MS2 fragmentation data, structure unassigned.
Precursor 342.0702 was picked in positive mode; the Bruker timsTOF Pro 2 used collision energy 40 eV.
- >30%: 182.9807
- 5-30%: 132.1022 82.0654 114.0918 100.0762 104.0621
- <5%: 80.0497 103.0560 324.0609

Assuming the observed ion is [M+H]+, M is 342.0702 - 1.0073 = 341.0629 Da.
Elemental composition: C15H20BrNO3, +0.8 ppm, RDBE 6.
Observed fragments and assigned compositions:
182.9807 C8H8Br+, loss of C7H13NO3
132.1022 C6H14NO2+, loss of C9H7BrO
114.0918 C6H12NO+, loss of C9H9BrO2
100.0762 C5H10NO+, loss of C10H11BrO2
82.0654 C5H8N+, loss of C10H13BrO3
Substructure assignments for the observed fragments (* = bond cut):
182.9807 *Cc1cccc(Br)c1C
132.1022 *N1CC(OC)CC1CO
114.0918 *CC1CC(OC)CN1*
Result: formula C15H20BrNO3, SMILES C(=O)(Cc1cccc(Br)c1C)N1CC(OC)CC1CO
